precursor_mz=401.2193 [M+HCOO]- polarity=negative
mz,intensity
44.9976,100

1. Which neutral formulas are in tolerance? C20H28N4O2 (-0.4 ppm), C11H30FN8O2P (-0.7 ppm), C15H29ClN8 (+2.0 ppm), C19H32O6 (+3.4 ppm), C17H29FN4O3 (-3.6 ppm); 17 CHNOPSFCl formulas within 5 ppm
2. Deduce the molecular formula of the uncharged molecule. C20H28N4O2
3. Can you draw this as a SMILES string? Cc1nc(N2CCCC(C(=O)NC3CCCC3)C2)c2c(C)c(C)oc2n1
4. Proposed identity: N-CYCLOPENTYL-1-{2,5,6-TRIMETHYLFURO[2,3-D]PYRIMIDIN-4-YL}PIPERIDINE-3-CARBOXAMIDE
5. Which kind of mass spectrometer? Orbitrap ID-X
6. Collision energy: 60% (normalized)
